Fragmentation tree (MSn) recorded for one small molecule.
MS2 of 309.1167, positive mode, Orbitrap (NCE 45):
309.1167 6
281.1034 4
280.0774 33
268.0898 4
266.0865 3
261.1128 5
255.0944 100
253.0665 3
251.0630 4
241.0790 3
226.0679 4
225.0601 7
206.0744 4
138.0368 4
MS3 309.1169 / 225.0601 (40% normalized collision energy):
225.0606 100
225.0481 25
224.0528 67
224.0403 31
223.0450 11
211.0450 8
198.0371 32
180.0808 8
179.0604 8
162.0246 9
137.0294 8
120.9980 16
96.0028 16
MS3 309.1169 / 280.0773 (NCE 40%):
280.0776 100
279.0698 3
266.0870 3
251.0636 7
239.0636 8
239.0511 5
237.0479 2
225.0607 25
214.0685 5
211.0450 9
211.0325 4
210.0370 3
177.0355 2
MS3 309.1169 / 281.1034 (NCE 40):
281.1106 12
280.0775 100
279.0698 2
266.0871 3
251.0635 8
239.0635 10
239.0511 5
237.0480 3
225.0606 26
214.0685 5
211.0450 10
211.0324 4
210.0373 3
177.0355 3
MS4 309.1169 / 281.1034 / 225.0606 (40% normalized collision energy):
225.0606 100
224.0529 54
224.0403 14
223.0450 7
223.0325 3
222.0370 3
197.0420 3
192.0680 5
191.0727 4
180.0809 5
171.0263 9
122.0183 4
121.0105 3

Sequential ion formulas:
C17H17N4S+, minus C3H6N3 gives C14H11NS+
C17H17N4S+, minus C2H5 gives C15H12N4S+
1. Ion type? [M+H]+
2. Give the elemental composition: C17H16N4S
3. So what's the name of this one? Deschloroetizolam
4. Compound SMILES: C1(c2ccccc2)=NCc2nnc(C)n2-c2sc(CC)cc21
